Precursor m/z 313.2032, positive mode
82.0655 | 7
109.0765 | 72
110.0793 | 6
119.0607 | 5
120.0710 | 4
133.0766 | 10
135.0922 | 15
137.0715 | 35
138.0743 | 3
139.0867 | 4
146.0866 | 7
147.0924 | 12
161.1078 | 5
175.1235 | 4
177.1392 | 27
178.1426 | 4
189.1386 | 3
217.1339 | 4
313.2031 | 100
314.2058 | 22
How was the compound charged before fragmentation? [M+H]+
Which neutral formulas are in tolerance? C18H24N4O (+2.9 ppm), C14H29FO6 (+3.5 ppm), C12H26F2N4O3 (-4.4 ppm), C10H28N6O3S (+5.0 ppm), C17H28O5 (+7.2 ppm); 19 CHNOPSFCl formulas within 10 ppm
Which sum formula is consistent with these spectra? C18H24N4O
What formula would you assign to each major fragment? 177.1392 C11H17N2+; 137.0715 C7H9N2O+; 109.0765 C6H9N2+
Write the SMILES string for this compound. Cc1cc(C)n(CC(=O)N2c3ccccc3N(C)CCC2C)n1
Which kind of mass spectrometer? Bruker timsTOF Pro 2
Which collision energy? stepped 20/40/60 eV
Collision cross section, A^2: 172.9
